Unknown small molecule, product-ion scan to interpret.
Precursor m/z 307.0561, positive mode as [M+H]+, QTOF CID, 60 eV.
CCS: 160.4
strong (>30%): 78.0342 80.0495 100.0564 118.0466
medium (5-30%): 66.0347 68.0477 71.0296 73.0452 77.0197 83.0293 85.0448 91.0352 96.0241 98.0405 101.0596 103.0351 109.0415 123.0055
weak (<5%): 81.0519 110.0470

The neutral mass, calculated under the [M+H]+ assumption, is 307.0561 - 1.0073 = 306.0488 Da.
Of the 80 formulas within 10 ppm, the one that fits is C11H12F2N2O4S (+0.8 ppm, RDBE 6).
MS2 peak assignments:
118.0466 C5H6F2N+, loss of C6H7NO4S
100.0564 C5H7FN+, loss of C6H6FNO4S
83.0293 C5H4F+, loss of C6H9FN2O4S
80.0495 C5H6N+, loss of C6H7F2NO4S
78.0342 C5H4N+, loss of C6H9F2NO4S
Portions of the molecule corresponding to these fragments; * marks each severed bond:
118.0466 *NCCC1CC1(F)F
80.0495 *c1ccc(*)nc1
78.0342 *c1ccc(*)nc1
The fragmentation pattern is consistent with O=C(O)c1ccc(S(=O)(=O)NCCC2CC2(F)F)cn1, formula C11H12F2N2O4S.
